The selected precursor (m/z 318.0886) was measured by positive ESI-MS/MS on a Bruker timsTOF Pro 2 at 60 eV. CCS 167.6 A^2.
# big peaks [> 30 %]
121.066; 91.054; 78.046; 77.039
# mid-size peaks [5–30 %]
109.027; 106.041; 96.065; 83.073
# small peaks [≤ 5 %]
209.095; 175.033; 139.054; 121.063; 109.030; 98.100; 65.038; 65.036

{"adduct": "[M+Na]+", "precursor_ion": "C13H17N3NaO3S+", "fragments": "91.054 C7H7+; 78.046 C6H6+; 77.039 C6H5+", "formula": "C13H17N3O3S", "rdbe": "7", "smiles": "CCn1c(C)nnc1S(=O)(=O)Cc1cccc(OC)c1", "name": "4-ethyl-3-[(3-methoxyphenyl)methanesulfonyl]-5-methyl-4H-1,2,4-triazole"}
